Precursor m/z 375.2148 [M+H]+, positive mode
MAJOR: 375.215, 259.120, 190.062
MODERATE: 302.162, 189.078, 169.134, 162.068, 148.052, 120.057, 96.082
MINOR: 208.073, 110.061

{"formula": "C18H26N6O3", "fragments": "302.162 C15H20N5O2+, 259.120 C13H15N4O2+, 190.062 C9H8N3O2+, 189.078 C9H9N4O+, 162.068 C8H8N3O+, 148.052 C7H6N3O+, 120.057 C6H6N3+, 96.082 C6H10N+", "smiles": "Cc1oc(-c2cnn(C)c2)nc1C(=O)NC1CCN(CC(=O)N(C)C)CC1", "instrument": "Bruker timsTOF Pro 2", "collision_energy": "stepped 20/40/60 eV", "ccs": "201.6"}
